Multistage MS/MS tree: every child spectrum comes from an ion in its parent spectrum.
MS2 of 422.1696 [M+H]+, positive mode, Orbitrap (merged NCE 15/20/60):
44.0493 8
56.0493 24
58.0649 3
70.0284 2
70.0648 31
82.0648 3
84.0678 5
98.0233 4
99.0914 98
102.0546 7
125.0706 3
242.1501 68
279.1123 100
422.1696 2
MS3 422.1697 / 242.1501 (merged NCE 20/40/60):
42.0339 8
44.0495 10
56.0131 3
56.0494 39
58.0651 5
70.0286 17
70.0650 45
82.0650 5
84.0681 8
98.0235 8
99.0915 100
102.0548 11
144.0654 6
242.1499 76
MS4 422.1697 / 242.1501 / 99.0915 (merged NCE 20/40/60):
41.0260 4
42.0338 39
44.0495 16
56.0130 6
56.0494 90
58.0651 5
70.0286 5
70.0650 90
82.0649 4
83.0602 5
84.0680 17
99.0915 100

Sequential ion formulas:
C18H25ClN7O3+, minus C7H5ClN4 gives C11H20N3O3+, minus C6H9NO3 gives C5H11N2+
Which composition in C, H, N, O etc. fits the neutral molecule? C18H24ClN7O3. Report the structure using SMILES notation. CCOC(=O)CCNC(=O)N1CCN(Cc2nnnn2-c2ccc(Cl)cc2)CC1.
